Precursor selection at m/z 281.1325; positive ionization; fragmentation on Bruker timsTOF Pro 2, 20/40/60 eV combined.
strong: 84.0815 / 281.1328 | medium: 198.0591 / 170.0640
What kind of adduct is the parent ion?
[M+H]+
Formula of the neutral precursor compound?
C14H20N2O2S
Structure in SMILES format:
C1CCNC(C(=O)N2CCOC(c3cccs3)C2)C1
